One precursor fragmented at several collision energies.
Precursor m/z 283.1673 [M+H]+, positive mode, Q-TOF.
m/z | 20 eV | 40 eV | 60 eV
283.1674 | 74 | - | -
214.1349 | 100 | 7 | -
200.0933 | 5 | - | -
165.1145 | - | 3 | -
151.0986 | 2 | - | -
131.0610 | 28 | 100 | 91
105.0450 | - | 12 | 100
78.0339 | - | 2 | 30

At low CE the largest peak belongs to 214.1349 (C13H16N3+); by high CE, 105.0450 (C6H5N2+) is largest.
FRAGMENTS	214.1349 C13H16N3+; 131.0610 C8H7N2+; 105.0450 C6H5N2+
FORMULA	C15H18N6
NAME	1-({imidazo[1,2-a]pyridin-2-yl}methyl)-2-(1H-1,2,4-triazol-3-yl)piperidine
SMILES	c1ccn2cc(CN3CCCCC3c3nc[nH]n3)nc2c1
